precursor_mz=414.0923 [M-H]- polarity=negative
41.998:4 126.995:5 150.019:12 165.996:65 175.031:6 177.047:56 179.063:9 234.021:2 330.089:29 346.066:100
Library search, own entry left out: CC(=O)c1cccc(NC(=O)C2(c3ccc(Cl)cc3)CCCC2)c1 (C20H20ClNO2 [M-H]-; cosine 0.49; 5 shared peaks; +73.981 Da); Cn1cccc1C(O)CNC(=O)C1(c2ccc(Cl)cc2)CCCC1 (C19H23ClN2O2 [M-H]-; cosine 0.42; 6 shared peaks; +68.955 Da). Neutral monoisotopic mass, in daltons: 415.1009. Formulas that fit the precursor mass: C13H22ClN3O10 (+0.5 ppm), C22H22ClNO3S (-3.2 ppm), C12H18Cl2F3N9 (-4.5 ppm); 108 CHNOPSFCl formulas within 5 ppm. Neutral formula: C22H22ClNO3S. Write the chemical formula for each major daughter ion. 346.066 C18H17ClNO2S-, 177.047 C11H10Cl-, 165.996 C7H4NO2S-. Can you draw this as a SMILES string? C(=O)(NCC(O)(c1ccsc1)c1ccco1)C1(c2ccc(Cl)cc2)CCCC1. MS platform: Orbitrap ID-X. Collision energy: NCE 30%.
